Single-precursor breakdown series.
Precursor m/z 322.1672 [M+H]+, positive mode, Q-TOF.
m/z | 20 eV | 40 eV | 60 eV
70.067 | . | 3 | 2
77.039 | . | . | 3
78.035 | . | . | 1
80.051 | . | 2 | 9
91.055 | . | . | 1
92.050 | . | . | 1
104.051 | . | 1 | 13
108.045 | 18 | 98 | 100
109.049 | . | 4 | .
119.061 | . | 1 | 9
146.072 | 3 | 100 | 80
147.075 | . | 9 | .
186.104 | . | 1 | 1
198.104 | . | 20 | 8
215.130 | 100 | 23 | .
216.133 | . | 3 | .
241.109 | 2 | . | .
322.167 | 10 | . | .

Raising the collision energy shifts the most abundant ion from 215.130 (C12H15N4+) to 108.045 (C6H6NO+).
Proposed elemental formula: C18H19N5O
Which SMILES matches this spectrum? Cc1[nH]ccc1C(=O)N1CCCC1c1nc(-c2ccccc2)n[nH]1
